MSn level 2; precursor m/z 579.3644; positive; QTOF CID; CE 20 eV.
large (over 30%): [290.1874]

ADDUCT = [2M+H]+
NEUTRAL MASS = 289.1790
FORMULA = C16H23N3O2
